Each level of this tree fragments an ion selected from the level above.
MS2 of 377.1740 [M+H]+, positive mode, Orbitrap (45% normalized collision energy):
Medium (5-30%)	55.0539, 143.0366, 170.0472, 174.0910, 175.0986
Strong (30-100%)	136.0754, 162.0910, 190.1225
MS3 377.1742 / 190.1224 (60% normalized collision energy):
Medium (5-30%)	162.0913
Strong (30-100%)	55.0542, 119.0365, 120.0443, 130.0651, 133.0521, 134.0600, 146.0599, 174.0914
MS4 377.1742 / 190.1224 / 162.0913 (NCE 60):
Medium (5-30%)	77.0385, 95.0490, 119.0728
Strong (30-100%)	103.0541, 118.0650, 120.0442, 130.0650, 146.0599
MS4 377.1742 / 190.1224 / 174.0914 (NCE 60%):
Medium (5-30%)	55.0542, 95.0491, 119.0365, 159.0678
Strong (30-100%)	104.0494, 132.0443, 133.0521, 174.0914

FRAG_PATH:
C19H26ClN4O2+, minus C7H10ClN3O gives C12H16NO+, minus C2H4 gives C10H12NO+
C19H26ClN4O2+, minus C7H10ClN3O gives C12H16NO+, minus CH4 gives C11H12NO+
Deduce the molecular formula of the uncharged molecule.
C19H25ClN4O2
Tentative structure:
COc1ccccc1N1CCC(NC(=O)Cn2nc(C)c(Cl)c2C)CC1
